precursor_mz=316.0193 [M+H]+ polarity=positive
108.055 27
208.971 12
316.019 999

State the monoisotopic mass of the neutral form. 315.0120. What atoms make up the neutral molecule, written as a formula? C13H10BrN5. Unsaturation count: 11. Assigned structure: c1nc(NCc2ncccn2)c2cc(Br)ccc2n1. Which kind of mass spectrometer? Orbitrap ID-X. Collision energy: NCE 20%.
